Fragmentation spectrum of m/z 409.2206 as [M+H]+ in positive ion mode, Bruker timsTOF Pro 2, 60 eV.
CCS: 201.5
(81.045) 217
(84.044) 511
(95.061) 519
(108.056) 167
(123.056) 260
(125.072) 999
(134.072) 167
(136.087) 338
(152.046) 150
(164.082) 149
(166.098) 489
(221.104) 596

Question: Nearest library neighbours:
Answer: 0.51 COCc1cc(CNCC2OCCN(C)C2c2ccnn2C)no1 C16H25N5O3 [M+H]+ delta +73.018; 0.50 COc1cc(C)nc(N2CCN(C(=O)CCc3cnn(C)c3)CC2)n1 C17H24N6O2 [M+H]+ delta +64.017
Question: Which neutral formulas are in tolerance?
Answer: C18H28N6O5 (+3.0 ppm), C20H34F2O4S (-3.1 ppm), C26H29FO3 (+8.0 ppm), C16H27F3N6O3 (+8.9 ppm); 83 CHNOPSFCl formulas within 10 ppm
Question: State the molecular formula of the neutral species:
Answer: C18H28N6O5
Question: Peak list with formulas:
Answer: 221.104 C10H13N4O2+; 125.072 C6H9N2O+; 95.061 C5H7N2+
Question: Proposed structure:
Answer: C(Cn1c(CN2CCN(C(=O)OCC)CC2)nc2c1c(=O)n(C)c(=O)n2C)OC
